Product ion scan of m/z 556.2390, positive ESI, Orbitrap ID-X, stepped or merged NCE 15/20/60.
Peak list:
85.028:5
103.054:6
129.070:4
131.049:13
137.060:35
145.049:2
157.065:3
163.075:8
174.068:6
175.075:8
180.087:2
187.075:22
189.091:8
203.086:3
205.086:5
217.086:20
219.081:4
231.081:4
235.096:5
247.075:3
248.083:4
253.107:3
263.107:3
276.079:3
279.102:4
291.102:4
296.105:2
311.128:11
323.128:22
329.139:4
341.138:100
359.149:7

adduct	[M+NH4]+
formula	C26H34O12
smiles	COc1cc(CC2(O)COC(c3ccc(OC4OC(CO)C(O)C(O)C4O)c(OC)c3)C2CO)ccc1O
name	Olivil 4'-O-beta-D-glucopyranoside
